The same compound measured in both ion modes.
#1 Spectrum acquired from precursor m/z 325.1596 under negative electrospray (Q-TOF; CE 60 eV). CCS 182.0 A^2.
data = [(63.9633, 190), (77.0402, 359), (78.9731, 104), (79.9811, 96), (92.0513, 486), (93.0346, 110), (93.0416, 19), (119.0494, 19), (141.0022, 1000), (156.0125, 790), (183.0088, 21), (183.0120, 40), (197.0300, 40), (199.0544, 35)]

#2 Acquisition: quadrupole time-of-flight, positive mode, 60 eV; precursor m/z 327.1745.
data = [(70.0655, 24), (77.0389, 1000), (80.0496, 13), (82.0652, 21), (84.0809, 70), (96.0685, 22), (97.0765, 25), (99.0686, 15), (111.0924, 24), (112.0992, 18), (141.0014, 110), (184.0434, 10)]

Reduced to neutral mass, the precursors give 326.1669 from 325.1596 as [M-H]-, 326.1672 from 327.1745 as [M+H]+.
{"formula": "C16H26N2O3S", "fragments": "from the [M-H]- precursor, 156.0125 C6H6NO2S-; 141.0022 C6H5O2S-; 78.9731 HNO2S-; 77.0402 C6H5-; 63.9633 O2S-", "smiles": "CC1(C)CC(NCCNS(=O)(=O)c2ccccc2)C(C)(C)O1"}
